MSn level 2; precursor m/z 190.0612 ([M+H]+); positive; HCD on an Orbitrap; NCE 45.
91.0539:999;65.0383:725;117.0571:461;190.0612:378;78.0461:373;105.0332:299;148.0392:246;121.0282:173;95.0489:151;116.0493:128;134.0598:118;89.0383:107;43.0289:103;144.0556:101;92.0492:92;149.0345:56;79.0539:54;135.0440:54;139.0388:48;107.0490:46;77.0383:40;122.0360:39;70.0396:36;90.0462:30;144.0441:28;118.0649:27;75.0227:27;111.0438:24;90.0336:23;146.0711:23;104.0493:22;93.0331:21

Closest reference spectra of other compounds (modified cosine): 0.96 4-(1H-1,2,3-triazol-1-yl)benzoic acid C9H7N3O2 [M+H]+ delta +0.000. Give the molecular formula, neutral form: C9H7N3O2. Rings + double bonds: 8. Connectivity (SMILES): O=C(O)c1cccc(-n2ccnn2)c1.
